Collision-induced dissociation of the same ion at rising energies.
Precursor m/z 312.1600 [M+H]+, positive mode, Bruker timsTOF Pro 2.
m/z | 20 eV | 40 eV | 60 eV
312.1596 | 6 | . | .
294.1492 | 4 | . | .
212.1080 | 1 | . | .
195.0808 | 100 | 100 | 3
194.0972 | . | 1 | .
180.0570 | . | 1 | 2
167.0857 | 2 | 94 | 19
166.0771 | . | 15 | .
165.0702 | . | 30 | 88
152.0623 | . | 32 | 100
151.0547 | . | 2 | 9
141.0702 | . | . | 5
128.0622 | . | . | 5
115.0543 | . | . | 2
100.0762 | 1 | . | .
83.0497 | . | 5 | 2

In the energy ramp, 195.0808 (C14H11O+) starts as the base peak and 152.0623 (C12H8+) ends as it.
Question: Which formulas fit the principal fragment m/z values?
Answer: 195.0808 C14H11O+; 167.0857 C13H11+; 166.0771 C13H10+; 165.0702 C13H9+; 152.0623 C12H8+
Question: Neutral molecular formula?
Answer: C19H21NO3
Question: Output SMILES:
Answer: Cc1ccccc1-c1ccccc1C(=O)NC1CCOCC1O
